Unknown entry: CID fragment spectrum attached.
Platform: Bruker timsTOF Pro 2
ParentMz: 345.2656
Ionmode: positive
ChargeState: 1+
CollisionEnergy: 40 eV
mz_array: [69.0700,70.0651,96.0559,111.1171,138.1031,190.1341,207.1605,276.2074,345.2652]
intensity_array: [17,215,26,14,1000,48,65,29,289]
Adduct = [M+H]+
Fragments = 207.1605 C11H19N4+; 190.1341 C11H16N3+; 138.1031 C7H12N3+; 70.0651 C4H8N+
Formula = C20H32N4O
Smiles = O=C(CC1CCCCCC1)N1CCCC1c1nnc2n1CCCCC2
Name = 2-cycloheptyl-1-(2-{5H,6H,7H,8H,9H-[1,2,4]triazolo[4,3-a]azepin-3-yl}pyrrolidin-1-yl)ethan-1-one
